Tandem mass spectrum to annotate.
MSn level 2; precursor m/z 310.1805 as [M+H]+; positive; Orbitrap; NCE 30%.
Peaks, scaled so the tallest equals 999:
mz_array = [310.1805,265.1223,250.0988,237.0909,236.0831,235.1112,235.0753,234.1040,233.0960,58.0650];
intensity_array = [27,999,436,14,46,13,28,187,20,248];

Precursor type [M+H]+; M(neutral) = 310.1805 - 1.0073 = 309.1732 Da.
Candidates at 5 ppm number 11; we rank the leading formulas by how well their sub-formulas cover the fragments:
C20H23NO2 +1.1 ppm, 98%
C10H21F2N7O2 +2.4 ppm, 98%
C11H25FN5O2P +0.8 ppm, 97%
C12H25ClFN5O +0.2 ppm, 88%
Candidate C20H23NO2 preferred (+1.1 ppm, RDBE 10); candidates such as C10H21F2N7O2 achieve the same coverage only with more heteroatom kinds.
Peak-by-peak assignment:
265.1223 C18H17O2+, loss of dimethylamine or ethylamine (C2H7N)
250.0988 C17H14O2+, loss of C3H10N
236.0831 C16H12O2+, loss of C4H12N
234.1040 C17H14O+, loss of C3H10NO
58.0650 C3H8N+, loss of C17H16O2; dimethyliminium
Fragments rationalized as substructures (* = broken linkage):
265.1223 *CCc1cc(OC)c(OC)c2c1ccc1ccccc12
250.0988 *Cc1cc(OC)c(OC)c2c1ccc1ccccc12
236.0831 *c1cc(OC)c(OC)c2c1ccc1ccccc12
58.0650 *CN(C)C
Classification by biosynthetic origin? Alkaloids > Tyrosine alkaloids > Aporphine alkaloids
What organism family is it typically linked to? Annonaceae
The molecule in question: Atherosperminine (C20H23NO2), SMILES COc1cc(CCN(C)C)c2ccc3ccccc3c2c1OC.
